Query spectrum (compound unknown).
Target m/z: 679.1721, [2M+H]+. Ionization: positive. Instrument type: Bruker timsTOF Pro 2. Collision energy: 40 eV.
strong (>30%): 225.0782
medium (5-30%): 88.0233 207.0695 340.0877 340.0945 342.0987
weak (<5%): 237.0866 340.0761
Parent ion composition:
C30H37Cl2N6O4S2+
Interpreted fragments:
225.0782 C11H14ClN2O+; 88.0233 C3H6NS+
Empirical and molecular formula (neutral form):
C15H18ClN3O2S
Structure, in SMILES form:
CN(C(=O)C1CSCN1)C1CCN(c2ccccc2Cl)C1=O
